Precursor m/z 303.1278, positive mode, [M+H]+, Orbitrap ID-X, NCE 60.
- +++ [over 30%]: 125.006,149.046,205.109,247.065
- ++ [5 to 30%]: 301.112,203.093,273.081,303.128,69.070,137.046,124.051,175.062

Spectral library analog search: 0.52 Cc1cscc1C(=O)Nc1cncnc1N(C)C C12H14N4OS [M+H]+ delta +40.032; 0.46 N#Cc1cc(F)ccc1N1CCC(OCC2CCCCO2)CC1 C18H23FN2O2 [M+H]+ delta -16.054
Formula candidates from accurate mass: C15H18N4OS (+1.3 ppm), C11H23FO6S (+1.9 ppm), C13H20FN2O3P (+3.2 ppm), C20H15FN2 (-4.6 ppm), C12H16F2N4O3 (+4.9 ppm); 20 CHNOPSFCl formulas within 5 ppm
Composition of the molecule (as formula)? C15H18N4OS
Any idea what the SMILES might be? Cc1ccsc1C(=O)Nc1cnc(N2CCCCC2)nc1
What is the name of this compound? 3-METHYL-N-[2-(PIPERIDIN-1-YL)PYRIMIDIN-5-YL]THIOPHENE-2-CARBOXAMIDE
